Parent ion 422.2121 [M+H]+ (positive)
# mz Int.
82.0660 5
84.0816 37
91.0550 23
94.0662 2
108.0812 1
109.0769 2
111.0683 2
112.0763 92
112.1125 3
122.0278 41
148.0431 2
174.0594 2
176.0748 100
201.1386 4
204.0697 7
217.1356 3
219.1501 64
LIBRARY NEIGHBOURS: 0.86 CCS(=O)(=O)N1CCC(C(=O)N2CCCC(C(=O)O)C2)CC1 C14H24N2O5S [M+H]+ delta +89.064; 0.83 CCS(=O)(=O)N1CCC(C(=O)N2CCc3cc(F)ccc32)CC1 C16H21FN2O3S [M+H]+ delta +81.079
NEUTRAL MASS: 421.2035
CANDIDATE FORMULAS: C22H27N7S (-0.1 ppm), C20H29FN5O2P (+1.3 ppm), C21H31N3O4S (+3.1 ppm), C18H29F2N3O6 (+5.7 ppm), C21H34ClF2NOS (+7.2 ppm); 105 CHNOPSFCl formulas within 10 ppm
FORMULA: C21H31N3O4S
PRECURSOR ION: C21H32N3O4S+
FRAGMENTS: 219.1501 C13H19N2O+; 204.0697 C8H14NO3S+; 176.0748 C7H14NO2S+; 122.0278 C3H8NO2S+; 112.0763 C6H10NO+; 91.0550 C7H7+; 84.0816 C5H10N+; 82.0660 C5H8N+
GROUPS: amide, sulfonamide, benzene ring, piperidine
SMILES: CCS(=O)(=O)N1CCC(C(=O)N2CCC(C(=O)NCc3ccccc3)CC2)CC1
INSTRUMENT: Bruker timsTOF Pro 2
COLLISION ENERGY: 40 eV
CCS: 197.6
